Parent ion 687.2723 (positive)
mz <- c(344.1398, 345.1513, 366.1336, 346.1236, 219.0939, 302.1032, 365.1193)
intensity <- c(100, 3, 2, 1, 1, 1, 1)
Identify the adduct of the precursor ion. [2M+H]+
Chemical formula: C18H18FN3O3
MS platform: Bruker timsTOF Pro 2
Collision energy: 40 eV
Collision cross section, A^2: 245.7
